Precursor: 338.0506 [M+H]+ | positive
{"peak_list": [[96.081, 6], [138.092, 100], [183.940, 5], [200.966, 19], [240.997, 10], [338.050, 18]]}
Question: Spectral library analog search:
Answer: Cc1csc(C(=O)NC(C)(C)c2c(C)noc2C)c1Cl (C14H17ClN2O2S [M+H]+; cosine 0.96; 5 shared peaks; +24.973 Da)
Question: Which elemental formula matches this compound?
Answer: C14H16BrN3O2
Question: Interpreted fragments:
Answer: 240.997 C9H10BrN2O+; 200.966 C6H6BrN2O+; 183.940 C6H3BrNO+; 138.092 C8H12NO+; 96.081 C6H10N+
Question: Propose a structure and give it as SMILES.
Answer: Cc1noc(C)c1C(C)(C)NC(=O)c1ccc(Br)cn1
Question: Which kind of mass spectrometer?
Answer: Bruker timsTOF Pro 2
Question: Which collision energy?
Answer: 20 eV
Question: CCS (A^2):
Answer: 255.1
